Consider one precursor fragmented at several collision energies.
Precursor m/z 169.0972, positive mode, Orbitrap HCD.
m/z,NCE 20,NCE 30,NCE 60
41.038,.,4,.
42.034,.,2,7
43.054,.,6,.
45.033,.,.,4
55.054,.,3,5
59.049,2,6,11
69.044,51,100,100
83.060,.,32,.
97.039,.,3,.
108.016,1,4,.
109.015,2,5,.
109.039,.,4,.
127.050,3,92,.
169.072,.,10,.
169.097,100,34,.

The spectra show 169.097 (C8H13N2O2+) as the strongest signal at low energy, with 69.044 (C3H5N2+) taking its place at high energy.
{"adduct": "[M+H]+", "formula": "C8H12N2O2", "smiles": "CC(C)C(C(=O)O)n1ccnc1"}
